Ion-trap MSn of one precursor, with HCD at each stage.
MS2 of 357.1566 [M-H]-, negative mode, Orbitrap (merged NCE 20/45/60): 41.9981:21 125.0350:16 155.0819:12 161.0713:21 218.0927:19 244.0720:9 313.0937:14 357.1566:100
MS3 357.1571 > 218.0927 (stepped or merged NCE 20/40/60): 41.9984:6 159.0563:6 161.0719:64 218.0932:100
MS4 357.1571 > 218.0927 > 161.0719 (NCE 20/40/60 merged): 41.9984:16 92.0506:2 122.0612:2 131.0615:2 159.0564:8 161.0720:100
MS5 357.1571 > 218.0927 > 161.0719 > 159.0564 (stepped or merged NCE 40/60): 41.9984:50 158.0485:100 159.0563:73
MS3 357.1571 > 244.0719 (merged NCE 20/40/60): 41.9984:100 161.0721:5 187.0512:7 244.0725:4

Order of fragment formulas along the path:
C18H21N4O4- -(C7H9NO2)-> C11H12N3O2- -(C2H3NO)-> C9H9N2O- -(H2)-> C9H7N2O-
C18H21N4O4- -(C6H11NO)-> C12H10N3O3-
1. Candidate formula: C18H22N4O4
2. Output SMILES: CCC1(CC)NC(=O)N(CC(=O)Nc2ccc3c(c2)C(=O)NCC3)C1=O
